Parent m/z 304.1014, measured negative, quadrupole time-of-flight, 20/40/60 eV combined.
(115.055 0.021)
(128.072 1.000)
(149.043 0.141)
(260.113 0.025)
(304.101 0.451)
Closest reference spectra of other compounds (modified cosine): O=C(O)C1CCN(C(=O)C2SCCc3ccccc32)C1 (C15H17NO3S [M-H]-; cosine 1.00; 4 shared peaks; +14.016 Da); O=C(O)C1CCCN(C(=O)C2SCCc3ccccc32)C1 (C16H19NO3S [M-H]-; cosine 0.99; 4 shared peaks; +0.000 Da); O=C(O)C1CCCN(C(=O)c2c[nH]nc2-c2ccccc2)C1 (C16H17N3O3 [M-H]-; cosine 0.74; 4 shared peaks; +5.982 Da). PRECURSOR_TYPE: [M-H]-. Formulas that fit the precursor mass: C16H19NO3S (+0.4 ppm), C8H21ClFN5O2S (-0.6 ppm), C9H13F6N5 (+3.8 ppm), C10H22Cl2FN3O2 (+4.5 ppm), C10H21F2NO5S (-7.1 ppm); 38 CHNOPSFCl formulas within 10 ppm. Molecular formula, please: C16H19NO3S. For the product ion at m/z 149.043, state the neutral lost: C7H9NO3. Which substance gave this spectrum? 1-(3,4-dihydro-1H-2-benzothiopyran-1-carbonyl)-3-methylpyrrolidine-3-carboxylic acid. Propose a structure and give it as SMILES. CC1(C(=O)O)CCN(C(=O)C2SCCc3ccccc32)C1.
